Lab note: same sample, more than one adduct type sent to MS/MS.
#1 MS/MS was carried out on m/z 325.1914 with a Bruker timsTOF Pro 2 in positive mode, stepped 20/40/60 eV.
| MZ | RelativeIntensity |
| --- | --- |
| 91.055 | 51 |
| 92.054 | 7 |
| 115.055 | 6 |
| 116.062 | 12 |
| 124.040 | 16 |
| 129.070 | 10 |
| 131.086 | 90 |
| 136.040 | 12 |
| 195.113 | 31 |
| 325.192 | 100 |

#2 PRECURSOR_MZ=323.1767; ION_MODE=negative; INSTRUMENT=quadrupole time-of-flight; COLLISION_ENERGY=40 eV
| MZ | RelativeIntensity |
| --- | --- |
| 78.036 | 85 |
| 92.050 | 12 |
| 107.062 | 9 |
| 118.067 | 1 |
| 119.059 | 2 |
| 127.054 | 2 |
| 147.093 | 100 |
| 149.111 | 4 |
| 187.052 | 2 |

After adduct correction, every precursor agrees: 324.1841 from 325.1914 as [M+H]+, 324.1840 from 323.1767 as [M-H]-.
{"formula": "C20H24N2O2", "fragments": "from the [M-H]- precursor, 149.111 C9H13N2-, 147.093 C9H11N2-, 107.062 C6H7N2-, 92.050 C6H6N-, 78.036 C5H4N-", "smiles": "CCCN(Cc1ncccc1C(=O)O)C1CCc2ccccc2C1"}
